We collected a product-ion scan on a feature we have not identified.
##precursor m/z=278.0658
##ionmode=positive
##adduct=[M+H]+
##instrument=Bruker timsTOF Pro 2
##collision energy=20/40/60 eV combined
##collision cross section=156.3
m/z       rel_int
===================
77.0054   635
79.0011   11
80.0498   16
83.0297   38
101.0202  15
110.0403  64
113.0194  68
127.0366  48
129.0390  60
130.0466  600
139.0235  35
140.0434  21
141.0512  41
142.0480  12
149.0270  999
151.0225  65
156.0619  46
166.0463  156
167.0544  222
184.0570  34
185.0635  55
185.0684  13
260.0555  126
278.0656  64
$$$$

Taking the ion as [M+H]+, the neutral mass is 278.0658 - 1.0073 = 277.0585 Da.
For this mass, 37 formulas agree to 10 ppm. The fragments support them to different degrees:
C11H13F2NO3S +0.4 ppm, 92%
C9H7F4N5O -0.5 ppm, 76%
C6H16FN3O4S2 +6.8 ppm, 67%
C11H10F3NO4 +8.4 ppm, 67%
Top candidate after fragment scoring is C11H13F2NO3S at +0.4 ppm with RDBE 5.
Reading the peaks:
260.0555 C11H12F2NO2S+, loss of water (H2O)
184.0570 C9H8F2NO+, loss of C2H6O2S
166.0463 C9H6F2N+, loss of C2H8O3S
156.0619 C8H8F2N+, loss of C3H6O3S
149.0270 C5H9O3S+, loss of C6H5F2N
130.0466 C6H6F2N+, loss of C5H8O3S
113.0194 C6H3F2+, loss of C5H11NO3S
110.0403 C6H5FN+, loss of C5H9FO3S
77.0054 C2H5OS+, loss of C9H9F2NO2
Substructure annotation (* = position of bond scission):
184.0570 *C(C)C(=O)Nc1ccc(F)c(F)c1
149.0270 *C(=O)C(C)S(=O)(=O)CC
130.0466 *Nc1ccc(F)c(F)c1
113.0194 *c1ccc(F)c(F)c1
Candidate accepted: CCS(=O)(=O)C(C)C(=O)Nc1ccc(F)c(F)c1, C11H13F2NO3S.
